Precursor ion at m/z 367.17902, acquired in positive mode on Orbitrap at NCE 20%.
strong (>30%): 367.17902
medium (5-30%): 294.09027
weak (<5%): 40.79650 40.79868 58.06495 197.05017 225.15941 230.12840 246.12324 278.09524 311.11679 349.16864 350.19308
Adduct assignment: [M+H]+. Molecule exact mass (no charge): 366.1726. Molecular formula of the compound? C17H26N4O3S. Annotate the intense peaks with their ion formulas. 294.09027 C13H16N3O3S+. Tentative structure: CCn1c(C)c(-c2nc(C3CC3)no2)c(S(=O)(=O)NCC(C)C)c1C. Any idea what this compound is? 4-(3-CYCLOPROPYL-1,2,4-OXADIAZOL-5-YL)-1-ETHYL-2,5-DIMETHYL-N-(2-METHYLPROPYL)-1H-PYRROLE-3-SULFONAMIDE.
